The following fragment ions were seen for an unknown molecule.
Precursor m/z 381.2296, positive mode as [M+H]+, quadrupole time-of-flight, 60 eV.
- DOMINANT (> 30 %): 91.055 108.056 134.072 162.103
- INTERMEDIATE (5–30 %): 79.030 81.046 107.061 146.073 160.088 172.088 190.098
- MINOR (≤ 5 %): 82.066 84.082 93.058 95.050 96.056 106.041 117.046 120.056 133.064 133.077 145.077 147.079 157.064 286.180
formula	C22H28N4O2
name	2-{4-[4-(benzyloxy)piperidine-1-carbonyl]piperidin-1-yl}pyrazine
smiles	C1CC(C(=O)N2CCC(OCc3ccccc3)CC2)CCN1c1cnccn1
